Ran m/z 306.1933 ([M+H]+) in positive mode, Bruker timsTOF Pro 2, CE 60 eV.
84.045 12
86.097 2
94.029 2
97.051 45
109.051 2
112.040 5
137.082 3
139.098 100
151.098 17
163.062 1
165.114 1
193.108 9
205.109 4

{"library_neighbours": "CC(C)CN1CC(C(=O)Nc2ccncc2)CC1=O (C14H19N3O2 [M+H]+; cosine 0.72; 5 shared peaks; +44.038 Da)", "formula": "C15H23N5O2", "precursor_ion": "C15H24N5O2+", "fragments": "193.108 C9H13N4O+, 151.098 C7H11N4+, 139.098 C6H11N4+, 97.051 C3H5N4+, 84.045 C4H6NO+", "smiles": "CC(C)CN1CC(C(=O)N2CC(C)Cn3ncnc32)CC1=O", "name": "4-{6-methyl-4H,5H,6H,7H-[1,2,4]triazolo[1,5-a]pyrimidine-4-carbonyl}-1-(2-methylpropyl)pyrrolidin-2-one"}
